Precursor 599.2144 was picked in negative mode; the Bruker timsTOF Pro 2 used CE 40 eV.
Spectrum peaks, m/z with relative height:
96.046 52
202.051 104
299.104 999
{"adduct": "[2M-H]-", "formula": "C16H16N2O4", "smiles": "Cc1cc(CC(=O)Nc2ccc(C3CC3C(=O)O)cc2)no1"}
